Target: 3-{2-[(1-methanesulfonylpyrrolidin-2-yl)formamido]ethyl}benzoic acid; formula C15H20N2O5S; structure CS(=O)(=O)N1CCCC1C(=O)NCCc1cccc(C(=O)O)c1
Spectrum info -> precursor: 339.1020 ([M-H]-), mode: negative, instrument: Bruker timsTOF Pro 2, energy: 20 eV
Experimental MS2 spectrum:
Product m/z	RA	Annotation
63.9622	0.024	O2S-
78.9861	0.327	CH3O2S-
217.1342	0.075	C13H17N2O-
259.1094	0.466	C14H15N2O3-
261.1248	0.520	C14H17N2O3-
275.1390	0.038
339.1028	1.000	C15H19N2O5S-
Collision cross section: 173.7
